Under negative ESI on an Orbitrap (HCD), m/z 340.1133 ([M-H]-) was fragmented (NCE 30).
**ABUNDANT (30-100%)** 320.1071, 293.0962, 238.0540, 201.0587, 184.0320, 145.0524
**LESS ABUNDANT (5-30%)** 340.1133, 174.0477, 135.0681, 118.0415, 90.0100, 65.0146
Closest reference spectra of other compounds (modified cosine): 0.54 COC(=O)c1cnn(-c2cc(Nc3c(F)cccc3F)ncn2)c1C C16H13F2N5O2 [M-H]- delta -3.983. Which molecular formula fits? C16H13F2N7. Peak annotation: 320.1071 C16H11FN7-, 293.0962 C15H10FN6-, 184.0320 C10H3FN3-. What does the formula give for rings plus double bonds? 13. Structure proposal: CCc1nn(-c2cc(Nc3c(F)cccc3F)ncn2)c(N)c1C#N.
